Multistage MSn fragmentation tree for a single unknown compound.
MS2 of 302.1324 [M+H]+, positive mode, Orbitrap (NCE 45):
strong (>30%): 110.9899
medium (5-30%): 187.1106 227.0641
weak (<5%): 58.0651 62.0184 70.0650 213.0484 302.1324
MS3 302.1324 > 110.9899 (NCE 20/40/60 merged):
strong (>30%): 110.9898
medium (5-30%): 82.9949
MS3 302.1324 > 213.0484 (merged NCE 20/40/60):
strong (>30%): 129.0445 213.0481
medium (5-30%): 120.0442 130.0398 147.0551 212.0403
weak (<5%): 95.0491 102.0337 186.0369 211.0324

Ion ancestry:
C16H20N3OS+ -(C11H17N3)-> C5H3OS+
C16H20N3OS+ -(C4H11NO)-> C12H9N2S+
1. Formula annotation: C16H19N3OS
2. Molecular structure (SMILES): CN1CCN(c2ccccc2NC(=O)c2cccs2)CC1
